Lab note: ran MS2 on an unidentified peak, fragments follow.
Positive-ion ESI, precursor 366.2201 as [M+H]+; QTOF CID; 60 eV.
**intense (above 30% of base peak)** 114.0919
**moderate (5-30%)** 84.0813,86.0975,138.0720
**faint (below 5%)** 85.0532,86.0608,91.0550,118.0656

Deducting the [M+H]+ adduct from the precursor gives 366.2201 - 1.0073 = 365.2128 Da.
Accurate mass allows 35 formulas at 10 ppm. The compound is C19H28FN3O3 (+3.7 ppm, 7 rings plus double bonds).
Diagnostic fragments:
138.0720 C8H9FN+, loss of C11H20N2O3
118.0656 C8H8N+, loss of C11H21FN2O3
114.0919 C6H12NO+, loss of C13H17FN2O2
86.0975 C5H12N+, loss of C14H17FN2O3
85.0532 C4H7NO+, loss of C15H22FN2O2
84.0813 C5H10N+, loss of C14H19FN2O3
Possible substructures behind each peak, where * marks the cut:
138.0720 *NCC(*)c1cccc(F)c1
114.0919 *C1COCCN1CC
85.0532 *N1CCOCC1
The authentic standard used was 4-ethyl-N-[2-(3-fluorophenyl)-2-(morpholin-4-yl)ethyl]morpholine-3-carboxamide, C19H28FN3O3, SMILES CCN1CCOCC1C(=O)NCC(c1cccc(F)c1)N1CCOCC1.
Record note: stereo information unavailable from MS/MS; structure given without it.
